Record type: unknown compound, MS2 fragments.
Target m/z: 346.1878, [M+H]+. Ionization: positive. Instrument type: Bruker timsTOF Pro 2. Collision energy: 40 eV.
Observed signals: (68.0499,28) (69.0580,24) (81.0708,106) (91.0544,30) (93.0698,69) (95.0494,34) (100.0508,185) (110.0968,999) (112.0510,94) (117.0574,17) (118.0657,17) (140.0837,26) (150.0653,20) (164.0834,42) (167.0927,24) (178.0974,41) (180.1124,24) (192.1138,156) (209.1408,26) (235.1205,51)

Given [M+H]+, one obtains M = 346.1878 - 1.0073 = 345.1805 Da.
37 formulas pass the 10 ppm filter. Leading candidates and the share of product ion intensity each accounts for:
C17H23N5O3 +1.3 ppm, 100%
C14H24FN5O4 -2.1 ppm, 100%
C15H28N3O4P -3.5 ppm, 100%
C12H24ClN9O +3.7 ppm, 100%
Candidate C17H23N5O3 preferred (+1.3 ppm, RDBE 9); candidates such as C14H24FN5O4 achieve the same coverage only with more heteroatom kinds.
So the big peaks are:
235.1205 C11H15N4O2+, loss of C6H9NO
192.1138 C10H14N3O+, loss of C7H10N2O2
112.0510 C4H6N3O+, loss of C13H18N2O2
110.0968 C7H12N+, loss of C10H12N4O3
100.0508 C3H6N3O+, loss of C14H18N2O2
93.0698 C7H9+, loss of C10H15N5O3
81.0708 C6H9+, loss of C11H15N5O3
Annotation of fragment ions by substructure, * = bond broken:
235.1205 *C(=O)N1CCC(C2CC2)C1c1n[nH]c(=O)n1C
192.1138 *CCC(C1CC1)C(*)c1n[nH]c(=O)n1C
112.0510 *C(*)c1n[nH]c(=O)n1C
110.0968 *C1C(C2CC2)CCN1*
Structure: Cn1c(C2C(C3CC3)CCN2C(=O)NCCc2ccco2)n[nH]c1=O (C17H23N5O3).
